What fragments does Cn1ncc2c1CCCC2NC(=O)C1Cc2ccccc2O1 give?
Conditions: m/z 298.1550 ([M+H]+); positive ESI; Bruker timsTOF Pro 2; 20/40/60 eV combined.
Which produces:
77.039 ... 0.03 (C6H5+)
91.055 ... 0.05 (C7H7+)
93.058 ... 0.03 (C6H7N+)
94.066 ... 0.07 (C6H8N+)
108.081 ... 0.03 (C7H10N+)
119.059 ... 0.03
120.068 ... 0.03 (C7H8N2+)
135.092 ... 1.00 (C8H11N2+)
298.155 ... 0.28 (C17H20N3O2+)
